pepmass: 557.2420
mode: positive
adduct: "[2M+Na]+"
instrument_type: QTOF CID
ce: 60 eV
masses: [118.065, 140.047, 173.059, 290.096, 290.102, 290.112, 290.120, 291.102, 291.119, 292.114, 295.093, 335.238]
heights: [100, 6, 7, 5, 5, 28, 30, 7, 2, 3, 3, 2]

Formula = C17H17NO2
Fragments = 173.059 C11H9O2+, 140.047 C8H7NNa+, 118.065 C8H8N+
Rdbe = 10
Smiles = CCc1ccc(C(=O)OC2CCc3cccnc32)cc1
